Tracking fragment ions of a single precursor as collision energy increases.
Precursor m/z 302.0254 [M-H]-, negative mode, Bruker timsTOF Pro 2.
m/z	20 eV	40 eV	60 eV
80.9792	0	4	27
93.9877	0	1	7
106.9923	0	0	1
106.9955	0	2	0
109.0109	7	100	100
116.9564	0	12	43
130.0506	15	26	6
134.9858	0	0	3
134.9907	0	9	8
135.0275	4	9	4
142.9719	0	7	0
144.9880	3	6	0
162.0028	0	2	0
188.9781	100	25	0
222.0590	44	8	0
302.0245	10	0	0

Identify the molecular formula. C12H14ClNO4S
Structure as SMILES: O=C(O)C1COCCN1C(=O)CCc1ccc(Cl)s1
